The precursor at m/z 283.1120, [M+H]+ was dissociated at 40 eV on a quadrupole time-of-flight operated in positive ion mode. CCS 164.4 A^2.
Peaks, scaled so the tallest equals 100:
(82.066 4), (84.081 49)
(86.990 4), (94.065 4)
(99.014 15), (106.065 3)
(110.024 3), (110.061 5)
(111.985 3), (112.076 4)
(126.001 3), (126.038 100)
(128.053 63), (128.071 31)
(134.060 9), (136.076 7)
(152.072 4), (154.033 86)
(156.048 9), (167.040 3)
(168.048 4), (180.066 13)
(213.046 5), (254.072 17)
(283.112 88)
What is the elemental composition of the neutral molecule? C13H18N2O3S
Best-matching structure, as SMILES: c1(C(=O)N2CCCC(C(=O)O)C2)cnc(CCC)s1
